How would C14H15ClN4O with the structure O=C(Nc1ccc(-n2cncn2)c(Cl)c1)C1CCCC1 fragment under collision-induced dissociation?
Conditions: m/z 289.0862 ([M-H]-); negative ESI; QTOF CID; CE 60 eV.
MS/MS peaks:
# ProductMz	I(rel)	assignment
115.0301	100
129.0336	24
130.0418	4
141.0354	4
142.0417	6	C8H4N3-
151.0080	28
156.0417	8	C8H4N4-
156.0456	7	C10H6NO-
168.0550	9
171.0438	27
183.0302	9	C9H3N4O-
183.0342	6
184.0506	9	C10H6N3O-
196.0517	11	C11H6N3O-
197.0581	41
226.0975	13	C13H12N3O-
CCS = 170.2
